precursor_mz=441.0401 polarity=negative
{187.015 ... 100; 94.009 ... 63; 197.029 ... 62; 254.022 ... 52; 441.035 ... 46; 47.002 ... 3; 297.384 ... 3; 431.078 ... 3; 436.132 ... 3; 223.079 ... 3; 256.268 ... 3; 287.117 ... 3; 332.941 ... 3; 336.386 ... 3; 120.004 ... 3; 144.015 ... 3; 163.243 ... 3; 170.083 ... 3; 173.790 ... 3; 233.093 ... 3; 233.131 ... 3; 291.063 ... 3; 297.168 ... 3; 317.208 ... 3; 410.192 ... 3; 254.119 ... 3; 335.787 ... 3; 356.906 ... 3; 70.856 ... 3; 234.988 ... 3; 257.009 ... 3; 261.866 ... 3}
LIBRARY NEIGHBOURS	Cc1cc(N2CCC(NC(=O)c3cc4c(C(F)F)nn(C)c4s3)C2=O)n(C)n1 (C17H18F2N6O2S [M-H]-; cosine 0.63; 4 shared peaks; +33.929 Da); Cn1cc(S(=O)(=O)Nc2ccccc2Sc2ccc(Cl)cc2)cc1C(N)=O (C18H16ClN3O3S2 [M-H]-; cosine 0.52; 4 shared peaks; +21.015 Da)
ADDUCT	[M-H]-
NEUTRAL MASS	442.0478
CANDIDATE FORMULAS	C18H14ClF3N4O2S (-1.0 ppm), C20H18Cl2F2N2OS (-2.5 ppm), C12H12FN10O4PS (-2.6 ppm), C14H19ClN2O10S (+5.6 ppm), C29H8F2O3 (+7.3 ppm); 378 CHNOPSFCl formulas within 10 ppm
FORMULA	C18H14ClF3N4O2S
SMILES	Cn1nc(C(F)F)c2cc(C(=O)NC3CCN(c4ccc(F)c(Cl)c4)C3=O)sc21
INSTRUMENT	Bruker timsTOF Pro 2
COLLISION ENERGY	stepped 20/40/60 eV
CCS	212.4
